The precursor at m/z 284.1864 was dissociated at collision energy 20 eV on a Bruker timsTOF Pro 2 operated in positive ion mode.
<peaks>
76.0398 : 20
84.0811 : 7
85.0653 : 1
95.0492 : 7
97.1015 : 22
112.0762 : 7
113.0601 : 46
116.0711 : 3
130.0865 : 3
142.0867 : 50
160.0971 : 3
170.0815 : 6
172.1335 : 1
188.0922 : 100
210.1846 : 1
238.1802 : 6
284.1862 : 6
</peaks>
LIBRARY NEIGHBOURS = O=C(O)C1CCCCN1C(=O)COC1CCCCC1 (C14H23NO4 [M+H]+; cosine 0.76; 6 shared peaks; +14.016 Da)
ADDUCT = [M+H]+
NEUTRAL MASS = 283.1784
FORMULA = C15H25NO4
FRAGMENTS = 188.0922 C8H14NO4+; 142.0867 C7H12NO2+; 113.0601 C6H9O2+; 97.1015 C7H13+; 76.0398 C2H6NO2+
SMILES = CC1CCC(OCC(=O)NC(C)(C(=O)O)C2CC2)CC1
NAME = 2-cyclopropyl-2-{2-[(4-methylcyclohexyl)oxy]acetamido}propanoic acid
